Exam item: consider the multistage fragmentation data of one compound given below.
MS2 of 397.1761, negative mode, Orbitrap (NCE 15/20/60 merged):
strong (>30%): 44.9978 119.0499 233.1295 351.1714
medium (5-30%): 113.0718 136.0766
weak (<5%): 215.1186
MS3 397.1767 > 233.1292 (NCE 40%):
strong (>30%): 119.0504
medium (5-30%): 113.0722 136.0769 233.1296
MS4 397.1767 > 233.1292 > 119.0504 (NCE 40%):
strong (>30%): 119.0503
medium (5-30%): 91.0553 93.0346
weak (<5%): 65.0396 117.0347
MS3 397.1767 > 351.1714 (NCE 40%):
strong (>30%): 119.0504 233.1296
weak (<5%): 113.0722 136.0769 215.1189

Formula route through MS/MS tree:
C22H25N2O5- -(C9H8O3)-> C13H17N2O2- -(C5H10N2O)-> C8H7O-
C22H25N2O5- -(CH2O2)-> C21H23N2O3-
adduct: [M+HCOO]-
formula: C21H24N2O3
smiles: CC(NC(=O)C1CCCN1C(=O)Cc1ccccc1)c1cccc(O)c1
